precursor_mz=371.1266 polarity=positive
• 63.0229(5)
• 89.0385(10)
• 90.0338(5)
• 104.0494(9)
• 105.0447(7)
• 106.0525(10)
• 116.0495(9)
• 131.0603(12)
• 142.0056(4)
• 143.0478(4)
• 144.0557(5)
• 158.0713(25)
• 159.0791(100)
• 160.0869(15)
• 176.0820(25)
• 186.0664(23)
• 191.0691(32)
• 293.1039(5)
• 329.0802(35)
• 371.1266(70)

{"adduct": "[M+H]+", "candidate_formulas": "C19H19ClN4O2 (-0.9 ppm), C17H20F6S (+0.9 ppm), C12H18F4N6OS (-1.5 ppm); 56 CHNOPSFCl formulas within 5 ppm", "formula": "C19H19ClN4O2", "smiles": "CCCOc1ccc(NC(=O)c2cncc(-c3cnn(C)c3)c2)cc1Cl", "instrument": "Orbitrap ID-X, MSn scans merged into one pseudo-MS2", "collision_energy": "NCE 20/40/45/60 merged"}
